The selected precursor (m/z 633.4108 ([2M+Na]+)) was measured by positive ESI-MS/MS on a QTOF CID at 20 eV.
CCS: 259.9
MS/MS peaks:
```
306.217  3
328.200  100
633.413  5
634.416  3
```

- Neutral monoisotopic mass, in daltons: 305.2103
- Chemical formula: C17H27N3O2
- What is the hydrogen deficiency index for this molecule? 6
